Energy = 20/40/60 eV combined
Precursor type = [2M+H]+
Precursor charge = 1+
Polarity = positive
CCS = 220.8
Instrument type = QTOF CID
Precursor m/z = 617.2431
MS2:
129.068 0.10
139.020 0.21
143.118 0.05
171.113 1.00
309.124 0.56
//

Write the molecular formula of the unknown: C15H17FN2O4
Putative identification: 2-fluoro-6-hydroxy-N-(1-methyl-2,5-dioxopyrrolidin-3-yl)-N-propylbenzamide
Molecular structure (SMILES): c1(F)cccc(O)c1C(=O)N(CCC)C1CC(=O)N(C)C1=O
